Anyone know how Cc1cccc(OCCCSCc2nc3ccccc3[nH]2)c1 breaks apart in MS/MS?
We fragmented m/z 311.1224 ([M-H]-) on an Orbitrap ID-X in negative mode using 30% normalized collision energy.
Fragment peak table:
strong (>30%): 107.0495 [C7H7O-]
medium (5-30%): 131.0607 [C8H7N2-] 163.0327 [C8H7N2S-] 203.0638 [C11H11N2S-]
weak (<5%): 169.0763
